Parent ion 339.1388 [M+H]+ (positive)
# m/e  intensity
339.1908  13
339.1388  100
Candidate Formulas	C17H18N6S (+0.5 ppm), C13H21ClF2N4O2 (-1.7 ppm), C14H19FN6OS (-2.9 ppm); 31 CHNOPSFCl formulas within 5 ppm
Formula	C17H18N6S
Instrument	Orbitrap ID-X
Collision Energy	NCE 20
